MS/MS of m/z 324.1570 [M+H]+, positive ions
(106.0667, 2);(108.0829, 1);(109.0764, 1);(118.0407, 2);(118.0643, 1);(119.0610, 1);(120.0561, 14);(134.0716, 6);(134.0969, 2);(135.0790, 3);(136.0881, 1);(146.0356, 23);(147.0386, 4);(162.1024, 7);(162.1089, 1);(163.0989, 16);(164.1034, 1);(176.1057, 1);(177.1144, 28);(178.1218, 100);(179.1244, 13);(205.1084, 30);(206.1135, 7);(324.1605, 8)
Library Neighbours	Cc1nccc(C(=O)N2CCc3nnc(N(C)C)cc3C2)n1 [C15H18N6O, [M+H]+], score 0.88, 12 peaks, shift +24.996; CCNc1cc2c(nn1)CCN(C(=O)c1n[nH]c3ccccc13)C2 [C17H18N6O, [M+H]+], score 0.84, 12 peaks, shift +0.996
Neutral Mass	323.1495
Candidate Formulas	C16H17N7O (+0.8 ppm), C21H19F2N (+3.6 ppm), C11H17F4N7 (+4.8 ppm), C16H22FN3OS (+9.2 ppm); 35 CHNOPSFCl formulas within 10 ppm
Formula	C16H17N7O
Fragments	205.1084 C10H13N4O+; 177.1144 C9H13N4+; 146.0356 C7H4N3O+
Smiles	CN(C)c1cc2c(nn1)CCN(C(=O)c1cn3cccnc3n1)C2
Instrument	Bruker timsTOF Pro 2
Collision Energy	40 eV
Ccs	177.8
